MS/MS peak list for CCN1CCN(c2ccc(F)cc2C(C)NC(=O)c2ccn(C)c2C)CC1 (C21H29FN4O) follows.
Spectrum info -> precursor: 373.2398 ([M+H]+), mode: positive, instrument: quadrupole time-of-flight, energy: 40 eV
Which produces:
High, over 30%: 122.0605. Mid, 5 to 30%: 178.1030, 84.0814, 206.1218, 235.1612. Low, up to 5%: 150.0718, 163.0792, 136.0562.
